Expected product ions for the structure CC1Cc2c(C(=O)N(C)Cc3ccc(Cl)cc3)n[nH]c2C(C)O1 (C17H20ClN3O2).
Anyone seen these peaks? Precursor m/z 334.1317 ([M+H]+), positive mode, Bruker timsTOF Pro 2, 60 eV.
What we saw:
89.039 163 = C7H5+
99.000 105
125.016 1000 = C7H6Cl+
135.056 31
